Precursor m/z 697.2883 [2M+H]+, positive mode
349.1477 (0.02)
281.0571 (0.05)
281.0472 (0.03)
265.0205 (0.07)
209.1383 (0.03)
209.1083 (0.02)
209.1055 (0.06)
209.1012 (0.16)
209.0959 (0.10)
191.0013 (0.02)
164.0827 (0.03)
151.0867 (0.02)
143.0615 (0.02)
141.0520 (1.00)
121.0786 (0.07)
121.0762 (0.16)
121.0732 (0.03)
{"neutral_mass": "348.1398", "formula": "C17H18F2N4O2", "fragments": "121.0762 C7H9N2+", "smiles": "C1Cc2[nH]ncc2CC1NC(=O)C(=O)NC(C)c1ccc(F)c(F)c1", "instrument": "Bruker timsTOF Pro 2", "collision_energy": "60 eV", "ccs": "245.3"}
